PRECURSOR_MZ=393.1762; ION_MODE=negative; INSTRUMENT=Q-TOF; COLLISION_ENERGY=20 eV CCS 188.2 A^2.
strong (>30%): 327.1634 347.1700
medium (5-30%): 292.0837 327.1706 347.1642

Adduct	[M+HCOO]-
Formula	C15H23F3N4O2
Fragments	347.1700 C15H22F3N4O2-, 327.1634 C15H21F2N4O2-
Name	N-{1-[3,5-dimethyl-1-(2,2,2-trifluoroethyl)-1H-pyrazol-4-yl]ethyl}-3-hydroxypiperidine-1-carboxamide
Smiles	N(C(=O)N1CCCC(O)C1)C(C)c1c(C)nn(CC(F)(F)F)c1C
